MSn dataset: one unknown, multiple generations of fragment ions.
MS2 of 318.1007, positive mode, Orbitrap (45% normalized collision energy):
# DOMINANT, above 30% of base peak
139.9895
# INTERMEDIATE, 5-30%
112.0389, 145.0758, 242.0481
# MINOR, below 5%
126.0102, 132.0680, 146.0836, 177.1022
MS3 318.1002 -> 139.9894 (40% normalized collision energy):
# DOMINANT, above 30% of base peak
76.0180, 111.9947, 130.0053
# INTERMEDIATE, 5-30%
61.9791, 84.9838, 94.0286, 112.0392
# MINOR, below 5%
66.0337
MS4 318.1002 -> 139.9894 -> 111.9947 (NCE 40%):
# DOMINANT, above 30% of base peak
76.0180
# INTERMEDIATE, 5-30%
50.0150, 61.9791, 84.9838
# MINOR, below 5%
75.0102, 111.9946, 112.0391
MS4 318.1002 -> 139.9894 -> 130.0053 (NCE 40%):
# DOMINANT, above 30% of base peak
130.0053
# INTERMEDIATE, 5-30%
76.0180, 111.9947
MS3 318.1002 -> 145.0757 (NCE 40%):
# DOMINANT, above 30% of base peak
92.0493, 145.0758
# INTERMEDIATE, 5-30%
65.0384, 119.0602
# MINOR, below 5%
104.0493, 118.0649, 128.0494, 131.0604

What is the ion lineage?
C16H17ClN3O2+ -(C10H14N2O)-> C6H3ClNO+ -(CO)-> C5H3ClN+
C16H17ClN3O2+ -(C7H8ClNO2)-> C9H9N2+
adduct: [M+H]+
formula: C16H16ClN3O2
smiles: C(=O)(Nc1ccccc1N1CCOCC1)c1cccnc1Cl
